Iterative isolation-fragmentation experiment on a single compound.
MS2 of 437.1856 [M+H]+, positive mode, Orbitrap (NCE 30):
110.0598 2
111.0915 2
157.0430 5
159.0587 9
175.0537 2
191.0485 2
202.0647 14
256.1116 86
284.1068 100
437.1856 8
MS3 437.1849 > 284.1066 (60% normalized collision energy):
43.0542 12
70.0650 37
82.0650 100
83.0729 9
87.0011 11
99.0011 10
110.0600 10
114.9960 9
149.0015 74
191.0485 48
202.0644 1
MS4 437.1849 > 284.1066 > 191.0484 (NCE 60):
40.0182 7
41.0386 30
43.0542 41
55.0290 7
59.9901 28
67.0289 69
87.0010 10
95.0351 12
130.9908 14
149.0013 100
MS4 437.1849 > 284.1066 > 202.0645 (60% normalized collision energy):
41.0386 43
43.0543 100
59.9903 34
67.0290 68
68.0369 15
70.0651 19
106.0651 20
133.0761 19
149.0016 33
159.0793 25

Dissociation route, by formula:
C20H29N4O5S+ -(C8H11NO2)-> C12H18N3O3S+ -(C6H7N)-> C6H11N2O3S+
C20H29N4O5S+ -(C8H11NO2)-> C12H18N3O3S+ -(C5H6O)-> C7H12N3O2S+
Deduce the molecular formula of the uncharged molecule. C20H28N4O5S
Please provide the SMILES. c1c(NC(=O)C2CCN(S(=O)(=O)c3cn(C(C)C)cn3)CC2)cc(OC)cc1OC
Which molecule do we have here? N-(3,5-DIMETHOXYPHENYL)-1-{[1-(PROPAN-2-YL)-1H-IMIDAZOL-4-YL]SULFONYL}PIPERIDINE-4-CARBOXAMIDE
